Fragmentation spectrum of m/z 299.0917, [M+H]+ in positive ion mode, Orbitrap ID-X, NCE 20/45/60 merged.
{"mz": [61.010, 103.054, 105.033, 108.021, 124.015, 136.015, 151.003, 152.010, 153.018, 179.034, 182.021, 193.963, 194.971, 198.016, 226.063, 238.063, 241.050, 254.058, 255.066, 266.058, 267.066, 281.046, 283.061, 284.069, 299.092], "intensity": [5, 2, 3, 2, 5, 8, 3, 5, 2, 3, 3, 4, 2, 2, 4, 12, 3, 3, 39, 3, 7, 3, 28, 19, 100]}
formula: C17H14O5
np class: Shikimates and Phenylpropanoids / Flavonoids
name: Moslosooflavone
smiles: COc1cc(O)c2c(=O)cc(-c3ccccc3)oc2c1OC
reported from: Andrographis paniculata, Uvaria rufa, Mosla soochowensis, Mosla soochouensis, among others
